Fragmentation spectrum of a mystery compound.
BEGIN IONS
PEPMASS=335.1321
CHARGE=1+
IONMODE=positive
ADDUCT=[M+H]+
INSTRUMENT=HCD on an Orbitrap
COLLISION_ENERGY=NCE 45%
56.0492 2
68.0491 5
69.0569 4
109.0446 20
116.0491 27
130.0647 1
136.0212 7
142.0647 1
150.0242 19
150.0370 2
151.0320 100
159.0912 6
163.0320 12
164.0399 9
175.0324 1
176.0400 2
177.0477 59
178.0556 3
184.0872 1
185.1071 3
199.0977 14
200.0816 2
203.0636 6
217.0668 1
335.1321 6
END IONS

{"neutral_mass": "334.1252", "precursor_ion": "C19H19N4S+", "fragments": "177.0477 C9H9N2S+, 163.0320 C8H7N2S+, 151.0320 C7H7N2S+, 150.0242 C7H6N2S+, 116.0491 C8H6N+", "formula": "C19H18N4S", "rdbe": "13", "groups": "tertiary amine, aniline nitrogen, nitrile, benzene ring, piperazine, thiazole", "smiles": "N#Cc1ccc(CN2CCN(c3nc4ccccc4s3)CC2)cc1", "name": "4-{[4-(1,3-benzothiazol-2-yl)piperazin-1-yl]methyl}benzonitrile"}
